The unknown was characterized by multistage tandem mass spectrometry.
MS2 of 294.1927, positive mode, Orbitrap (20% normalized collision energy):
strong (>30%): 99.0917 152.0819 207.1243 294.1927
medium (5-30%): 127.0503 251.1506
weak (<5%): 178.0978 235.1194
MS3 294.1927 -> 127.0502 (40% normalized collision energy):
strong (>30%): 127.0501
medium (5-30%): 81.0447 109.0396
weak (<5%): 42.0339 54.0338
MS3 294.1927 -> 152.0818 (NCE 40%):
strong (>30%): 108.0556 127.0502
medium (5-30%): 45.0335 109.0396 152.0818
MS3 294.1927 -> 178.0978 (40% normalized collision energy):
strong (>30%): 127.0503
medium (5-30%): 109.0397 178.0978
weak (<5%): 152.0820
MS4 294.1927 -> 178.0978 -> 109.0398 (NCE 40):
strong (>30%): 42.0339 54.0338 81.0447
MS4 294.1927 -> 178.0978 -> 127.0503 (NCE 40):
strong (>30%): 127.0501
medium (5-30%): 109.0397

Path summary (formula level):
C14H24N5O2+ -(C7H14N2O)-> C7H10N3O+
C14H24N5O2+ -(C5H12N2O)-> C9H12N3O+ -(C4H7N)-> C5H5N2O+
What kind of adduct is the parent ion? [M+H]+. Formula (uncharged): C14H23N5O2. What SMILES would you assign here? n1cn(C)cc1C(=O)N1CCN(CC(=O)NC(C)C)CC1.
